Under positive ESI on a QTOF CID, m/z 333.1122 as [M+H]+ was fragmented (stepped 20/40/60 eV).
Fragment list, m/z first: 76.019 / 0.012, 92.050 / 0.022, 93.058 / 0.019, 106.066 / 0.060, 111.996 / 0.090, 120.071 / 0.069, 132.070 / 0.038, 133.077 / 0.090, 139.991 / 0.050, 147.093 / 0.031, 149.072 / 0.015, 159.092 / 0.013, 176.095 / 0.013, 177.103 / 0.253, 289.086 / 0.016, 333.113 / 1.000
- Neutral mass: 332.1040
- What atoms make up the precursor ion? C16H18ClN4O2+
- Which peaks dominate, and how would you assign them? 139.991 C6H3ClNO+; 111.996 C5H3ClN+
- Fragment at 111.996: C5H3ClN+
- What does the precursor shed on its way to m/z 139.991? C10H15N3O
- Candidate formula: C16H17ClN4O2
- Equivalents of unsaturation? 10
- Present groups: amide; aniline nitrogen; pyridine; morpholine; aryl chloride
- Canonical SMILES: O=C(NCc1cccc(N2CCOCC2)n1)c1cncc(Cl)c1
